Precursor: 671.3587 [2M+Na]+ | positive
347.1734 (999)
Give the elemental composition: C20H24N2O2. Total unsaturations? 10. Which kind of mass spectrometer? Bruker timsTOF Pro 2. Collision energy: 20/40/60 eV combined. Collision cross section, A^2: 283.4.
